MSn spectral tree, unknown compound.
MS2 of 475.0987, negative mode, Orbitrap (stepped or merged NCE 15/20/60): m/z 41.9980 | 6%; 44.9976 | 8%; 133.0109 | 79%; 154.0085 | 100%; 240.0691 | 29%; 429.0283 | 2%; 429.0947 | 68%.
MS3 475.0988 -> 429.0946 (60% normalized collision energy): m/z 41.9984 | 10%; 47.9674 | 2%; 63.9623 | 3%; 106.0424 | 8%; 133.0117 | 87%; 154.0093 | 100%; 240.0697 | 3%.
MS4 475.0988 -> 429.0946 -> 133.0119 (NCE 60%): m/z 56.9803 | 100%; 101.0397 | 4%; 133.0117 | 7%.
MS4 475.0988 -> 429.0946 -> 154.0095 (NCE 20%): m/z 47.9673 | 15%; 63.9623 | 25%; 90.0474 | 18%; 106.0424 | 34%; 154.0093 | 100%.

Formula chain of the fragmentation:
C22H23N2O6S2- -(CH2O2)-> C21H21N2O4S2- -(C13H16N2O4S)-> C8H5S-
C22H23N2O6S2- -(CH2O2)-> C21H21N2O4S2- -(C14H15N2O2S)-> C7H6O2S-
Question: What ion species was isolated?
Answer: [M+HCOO]-
Question: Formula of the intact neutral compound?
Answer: C21H22N2O4S2
Question: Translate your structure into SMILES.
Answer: O=C(NCCc1ccc(S(=O)(=O)N2CCOCC2)cc1)c1cc2ccccc2s1
